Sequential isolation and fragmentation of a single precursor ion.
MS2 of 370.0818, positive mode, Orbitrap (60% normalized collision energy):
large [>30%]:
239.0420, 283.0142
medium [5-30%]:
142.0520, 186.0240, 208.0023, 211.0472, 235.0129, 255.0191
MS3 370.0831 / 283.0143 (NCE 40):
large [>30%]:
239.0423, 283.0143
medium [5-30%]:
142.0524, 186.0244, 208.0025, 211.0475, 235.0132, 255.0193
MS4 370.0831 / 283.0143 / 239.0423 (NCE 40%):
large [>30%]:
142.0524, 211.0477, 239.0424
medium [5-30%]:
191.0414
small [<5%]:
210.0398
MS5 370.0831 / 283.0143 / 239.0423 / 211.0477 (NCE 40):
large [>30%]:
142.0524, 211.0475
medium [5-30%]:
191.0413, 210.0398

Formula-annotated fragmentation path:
C16H15F3N3O2S+, minus C4H9NO gives C12H6F3N2OS+, minus CS gives C11H6F3N2O+, minus CO gives C10H6F3N2+
{"adduct": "[M+H]+", "formula": "C16H14F3N3O2S", "smiles": "CCCNC(=O)CSc1nc(-c2ccco2)cc(C(F)(F)F)c1C#N"}
